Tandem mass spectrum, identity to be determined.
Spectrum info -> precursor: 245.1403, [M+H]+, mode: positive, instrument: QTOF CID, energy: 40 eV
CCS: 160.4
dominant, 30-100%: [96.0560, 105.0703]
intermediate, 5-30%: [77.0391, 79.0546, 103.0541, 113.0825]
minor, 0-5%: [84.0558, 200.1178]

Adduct [M+H]+ -> M = 245.1403 - 1.0073 = 244.1330 Da
9 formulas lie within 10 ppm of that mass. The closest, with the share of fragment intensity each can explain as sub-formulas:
C5H18ClFN8 +1.3 ppm, 54%
C10H17FN4O2 -2.2 ppm, 97%
C13H16N4O +2.5 ppm, 100%
C11H21N2O2P -4.3 ppm, 97%
C12H21ClN2O -5.0 ppm, 48%
Candidate C13H16N4O preferred (+2.5 ppm, RDBE 8); candidates such as C10H17FN4O2 achieve the same coverage only with more heteroatom kinds.
The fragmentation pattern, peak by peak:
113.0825 C4H9N4+, loss of C9H8O
105.0703 C8H9+, loss of C5H8N4O
103.0541 C8H7+, loss of C5H10N4O
96.0560 C4H6N3+, loss of C9H11NO
84.0558 C3H6N3+, loss of C10H11NO
79.0546 C6H7+, loss of C7H10N4O
77.0391 C6H5+, loss of C7H12N4O; phenyl
Structural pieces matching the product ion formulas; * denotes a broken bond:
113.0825 *NCc1n[nH]c(C)n1
105.0703 *Cc1cccc(C)c1
103.0541 *Cc1cccc(C)c1
96.0560 *Cc1n[nH]c(C)n1
Verdict: Cc1cccc(CC(=O)NCc2n[nH]c(C)n2)c1 (formula C13H16N4O).
